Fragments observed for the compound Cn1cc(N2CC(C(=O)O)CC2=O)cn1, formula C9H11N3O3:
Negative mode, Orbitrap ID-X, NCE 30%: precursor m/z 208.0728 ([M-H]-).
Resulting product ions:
208.0726   23, 178.0619   14, 164.0826   100, 122.0356   12, 107.0122   22, 99.0084   34, 96.0563   83, 95.0247   13, 67.0297   5, 67.0186   8, 61.9879   7, 58.0295   3
